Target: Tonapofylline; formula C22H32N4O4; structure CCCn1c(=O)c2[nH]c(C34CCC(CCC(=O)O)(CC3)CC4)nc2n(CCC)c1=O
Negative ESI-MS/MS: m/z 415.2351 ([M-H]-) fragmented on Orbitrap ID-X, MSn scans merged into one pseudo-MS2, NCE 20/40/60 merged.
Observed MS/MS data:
{206.118, 4} {288.134, 17} {289.142, 15} {330.181, 18} {357.155, 16}[C18H21N4O4-] {372.178, 14}[C19H24N4O4-] {373.186, 11}[C19H25N4O4-] {415.233, 100}[C22H31N4O4-]
